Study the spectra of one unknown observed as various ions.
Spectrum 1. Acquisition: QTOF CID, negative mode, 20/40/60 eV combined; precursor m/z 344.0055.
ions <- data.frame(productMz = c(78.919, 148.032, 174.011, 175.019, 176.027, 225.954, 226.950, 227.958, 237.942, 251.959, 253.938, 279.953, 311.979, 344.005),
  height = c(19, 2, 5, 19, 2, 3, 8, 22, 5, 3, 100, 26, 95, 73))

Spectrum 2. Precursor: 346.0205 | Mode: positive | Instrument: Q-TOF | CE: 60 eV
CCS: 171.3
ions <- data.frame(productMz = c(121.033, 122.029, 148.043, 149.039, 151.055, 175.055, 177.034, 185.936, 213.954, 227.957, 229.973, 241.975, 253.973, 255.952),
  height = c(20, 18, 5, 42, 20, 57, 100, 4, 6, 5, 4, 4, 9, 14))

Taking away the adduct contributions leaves 345.0128 from 344.0055 as [M-H]-; 345.0132 from 346.0205 as [M+H]+.
1. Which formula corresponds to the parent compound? C12H13BrFN3O3
2. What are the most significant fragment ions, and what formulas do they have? from the [M+H]+ precursor, 255.952 C8H4BrFN3O+, 253.973 C9H6BrFN3+, 229.973 C7H6BrFN3+, 227.957 C7H4BrFN3+, 213.954 C7H4BrFN2+
3. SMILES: c1(F)cc2[nH]c(NC(=O)C(COC)OC)nc2cc1Br
